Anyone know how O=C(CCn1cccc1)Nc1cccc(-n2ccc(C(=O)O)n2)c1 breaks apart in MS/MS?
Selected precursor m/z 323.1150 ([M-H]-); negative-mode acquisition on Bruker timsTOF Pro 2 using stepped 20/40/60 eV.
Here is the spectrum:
279.1261 100 C16H15N4O-
212.0834 13 C12H10N3O-
158.0725 11 C9H8N3-
323.1159 7 C17H15N4O3-
184.0515 5 C10H6N3O-
194.0726 3 C12H8N3-
170.0724 3 C10H8N3-
66.0357 3 C4H4N-
Collision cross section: 183.1
